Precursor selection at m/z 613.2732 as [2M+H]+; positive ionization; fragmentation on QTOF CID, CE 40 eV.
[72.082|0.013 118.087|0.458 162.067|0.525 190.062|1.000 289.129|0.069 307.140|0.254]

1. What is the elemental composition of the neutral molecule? C14H18N4O4
2. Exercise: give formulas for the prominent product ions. 307.140 C14H19N4O4+, 289.129 C14H17N4O3+, 190.062 C9H8N3O2+, 162.067 C8H8N3O+, 118.087 C5H12NO2+
3. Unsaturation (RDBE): 8
4. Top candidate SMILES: CCCN(CC(=O)O)C(=O)Cc1c(C)[nH]c2ccnn2c1=O
